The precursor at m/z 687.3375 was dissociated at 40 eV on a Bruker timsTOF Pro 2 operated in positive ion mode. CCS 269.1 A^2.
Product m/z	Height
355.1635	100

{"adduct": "[2M+Na]+", "neutral_mass": "332.1736", "formula": "C18H24N2O4", "precursor_ion": "C36H48N4NaO8+", "fragments": "355.1635 C18H24N2NaO4+"}
